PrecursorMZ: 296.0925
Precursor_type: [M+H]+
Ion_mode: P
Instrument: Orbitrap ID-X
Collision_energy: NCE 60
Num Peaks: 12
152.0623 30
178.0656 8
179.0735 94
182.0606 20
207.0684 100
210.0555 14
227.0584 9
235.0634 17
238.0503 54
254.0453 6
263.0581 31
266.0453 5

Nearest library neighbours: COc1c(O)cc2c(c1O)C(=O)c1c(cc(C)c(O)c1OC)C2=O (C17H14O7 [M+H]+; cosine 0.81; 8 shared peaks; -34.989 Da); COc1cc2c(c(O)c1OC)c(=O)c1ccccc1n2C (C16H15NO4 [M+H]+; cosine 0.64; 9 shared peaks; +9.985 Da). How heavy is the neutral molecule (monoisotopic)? 295.0845. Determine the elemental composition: C17H13NO4. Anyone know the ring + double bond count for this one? 12. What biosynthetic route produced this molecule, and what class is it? Alkaloids > Tyrosine alkaloids > Aporphine alkaloids. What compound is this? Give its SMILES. COc1c(OC)c(O)c2c3c(cc4ccccc42)NC(=O)c13. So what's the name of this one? Piperolactam D. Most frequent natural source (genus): Piper.
